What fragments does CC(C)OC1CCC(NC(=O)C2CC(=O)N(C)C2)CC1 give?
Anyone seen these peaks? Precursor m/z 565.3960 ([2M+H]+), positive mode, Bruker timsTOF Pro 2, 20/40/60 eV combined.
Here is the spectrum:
283.2008, 100
143.0813, 9
CCS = 245.7
